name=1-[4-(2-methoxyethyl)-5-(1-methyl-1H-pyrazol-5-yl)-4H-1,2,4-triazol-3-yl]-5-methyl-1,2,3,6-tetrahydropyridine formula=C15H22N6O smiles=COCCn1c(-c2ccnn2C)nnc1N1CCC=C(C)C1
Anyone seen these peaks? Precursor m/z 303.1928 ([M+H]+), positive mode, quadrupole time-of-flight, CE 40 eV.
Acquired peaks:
177.0893 <1.00> [C7H9N6+]
235.1312 <0.46> [C10H15N6O+]
203.1046 <0.27> [C9H11N6+]
245.1516 <0.17> [C12H17N6+]
217.1208 <0.10> [C10H13N6+]
191.1047 <0.08> [C8H11N6+]
243.1363 <0.04> [C12H15N6+]
205.1206 <0.03> [C9H13N6+]
303.1928 <0.02> [C15H23N6O+]
229.1192 <0.02> [C11H13N6+]
136.0629 <0.02>
CCS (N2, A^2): 170.3
